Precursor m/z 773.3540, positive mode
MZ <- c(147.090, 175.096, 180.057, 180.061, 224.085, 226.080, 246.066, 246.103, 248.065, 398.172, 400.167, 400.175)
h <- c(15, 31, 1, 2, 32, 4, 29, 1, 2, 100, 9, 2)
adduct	[2M+Na]+
formula	C19H26ClN5O
smiles	CC(c1nnnn1C1CCCCC1)N1CCOC(c2ccccc2Cl)C1
instrument	Bruker timsTOF Pro 2
collision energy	60 eV
ccs	279.6
